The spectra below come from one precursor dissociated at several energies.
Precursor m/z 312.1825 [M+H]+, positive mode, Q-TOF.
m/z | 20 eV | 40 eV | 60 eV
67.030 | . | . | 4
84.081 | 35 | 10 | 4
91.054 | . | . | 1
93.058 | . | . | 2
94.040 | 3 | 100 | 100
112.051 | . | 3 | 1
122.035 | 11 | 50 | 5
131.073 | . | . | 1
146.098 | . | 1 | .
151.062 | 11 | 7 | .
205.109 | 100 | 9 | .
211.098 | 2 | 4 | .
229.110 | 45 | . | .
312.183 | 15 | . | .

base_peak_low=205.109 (C10H13N4O+); base_peak_high=94.040 (C4H4N3+)
Q: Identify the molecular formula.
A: C17H21N5O
Q: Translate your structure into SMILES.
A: Cc1ccc(NC2CCN(C(=O)c3nccnc3N)CC2)cc1
